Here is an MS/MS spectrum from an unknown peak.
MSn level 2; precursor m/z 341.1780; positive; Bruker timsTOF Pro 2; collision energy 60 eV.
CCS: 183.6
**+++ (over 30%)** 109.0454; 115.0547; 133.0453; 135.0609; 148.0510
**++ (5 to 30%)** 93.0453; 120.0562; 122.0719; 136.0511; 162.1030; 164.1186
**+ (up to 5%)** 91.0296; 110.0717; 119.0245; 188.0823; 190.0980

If [M+H]+ is correct, the neutral compound is 341.1780 - 1.0073 = 340.1707 Da.
Elemental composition C19H21FN4O (+2.3 ppm, RDBE 11), picked from 42 formulas within 10 ppm.
Taking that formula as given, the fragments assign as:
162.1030 C9H12N3+, loss of C10H10FNO
148.0510 C7H6N3O+, loss of C12H16FN
135.0609 C9H8F+, loss of C10H14N4O
133.0453 C9H6F+, loss of C10H16N4O
120.0562 C6H6N3+, loss of C13H16FNO
115.0547 C9H7+, loss of C10H15FN4O
109.0454 C7H6F+, loss of C12H16N4O; fluorobenzyl
This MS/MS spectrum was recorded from O=C(Nc1cccnc1N1CCCC1)NC1CCc2cc(F)ccc21, which has the formula C19H21FN4O.
Heads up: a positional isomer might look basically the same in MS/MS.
